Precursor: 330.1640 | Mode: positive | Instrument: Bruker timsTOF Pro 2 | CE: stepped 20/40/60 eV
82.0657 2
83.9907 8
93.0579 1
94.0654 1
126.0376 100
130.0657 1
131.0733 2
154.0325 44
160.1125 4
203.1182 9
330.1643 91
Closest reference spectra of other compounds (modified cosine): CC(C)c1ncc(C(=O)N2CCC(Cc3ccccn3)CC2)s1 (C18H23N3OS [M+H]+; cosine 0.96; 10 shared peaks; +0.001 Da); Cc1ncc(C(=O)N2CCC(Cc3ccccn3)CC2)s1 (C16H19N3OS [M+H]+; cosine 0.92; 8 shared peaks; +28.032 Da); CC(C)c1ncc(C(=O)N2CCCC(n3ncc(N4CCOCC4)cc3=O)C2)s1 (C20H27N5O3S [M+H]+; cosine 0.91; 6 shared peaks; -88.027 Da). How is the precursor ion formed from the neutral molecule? [M+H]+. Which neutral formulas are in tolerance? C10H25ClFN7S (+0.8 ppm), C18H23N3OS (+1.6 ppm), C13H18F3N7 (-2.6 ppm), C12H26Cl2FN5 (+5.5 ppm), C8H18F3N9O2 (+9.6 ppm); 39 CHNOPSFCl formulas within 10 ppm. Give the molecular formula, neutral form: C18H23N3OS. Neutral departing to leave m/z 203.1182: C6H9NS. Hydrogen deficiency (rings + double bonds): 9. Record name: 2-{[1-(2-propyl-1,3-thiazole-5-carbonyl)piperidin-4-yl]methyl}pyridine. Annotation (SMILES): CCCc1ncc(C(=O)N2CCC(Cc3ccccn3)CC2)s1.
